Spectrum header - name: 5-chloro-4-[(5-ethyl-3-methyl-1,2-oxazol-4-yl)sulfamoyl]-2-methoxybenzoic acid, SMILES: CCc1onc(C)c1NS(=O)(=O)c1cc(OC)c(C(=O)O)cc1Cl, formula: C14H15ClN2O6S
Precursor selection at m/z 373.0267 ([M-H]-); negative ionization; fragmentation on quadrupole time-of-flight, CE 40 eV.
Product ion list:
+++ (30-100%): 105.0349 135.0087 149.0247 185.0012
++ (5-30%): 75.0244 157.0060 200.9963
+ (0-5%): 91.0193
Collision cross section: 174.6
